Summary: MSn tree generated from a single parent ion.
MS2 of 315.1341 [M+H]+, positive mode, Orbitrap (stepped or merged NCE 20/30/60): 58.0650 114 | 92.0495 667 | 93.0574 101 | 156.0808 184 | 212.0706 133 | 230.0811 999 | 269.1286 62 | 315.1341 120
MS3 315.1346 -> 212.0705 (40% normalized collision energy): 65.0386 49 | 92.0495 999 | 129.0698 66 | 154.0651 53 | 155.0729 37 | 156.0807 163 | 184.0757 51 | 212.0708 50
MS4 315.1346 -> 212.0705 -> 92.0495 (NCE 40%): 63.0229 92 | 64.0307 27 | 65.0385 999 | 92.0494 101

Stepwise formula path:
C17H19N2O4+ -(C4H9NO2)-> C13H10NO2+ -(C7H4O2)-> C6H6N+
Formula	C17H18N2O4
Smiles	CC(C)(NC(=O)c1cccc(OCc2cccnc2)c1)C(=O)O
Name	2-methyl-2-({3-[(pyridin-3-yl)methoxy]phenyl}formamido)propanoic acid
